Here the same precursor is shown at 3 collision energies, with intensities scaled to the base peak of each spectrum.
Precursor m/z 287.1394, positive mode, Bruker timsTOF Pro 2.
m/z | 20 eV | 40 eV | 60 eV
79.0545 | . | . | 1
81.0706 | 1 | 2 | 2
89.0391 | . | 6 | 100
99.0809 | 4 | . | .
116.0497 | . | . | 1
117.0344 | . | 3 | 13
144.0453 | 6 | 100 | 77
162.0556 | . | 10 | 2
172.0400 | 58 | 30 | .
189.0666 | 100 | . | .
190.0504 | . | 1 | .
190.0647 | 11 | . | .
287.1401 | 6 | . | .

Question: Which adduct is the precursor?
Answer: [M+H]+
Question: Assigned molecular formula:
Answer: C16H18N2O3
Question: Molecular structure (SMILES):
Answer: CC1(NC(=O)c2cc3ccccc3c(=O)[nH]2)CCOCC1
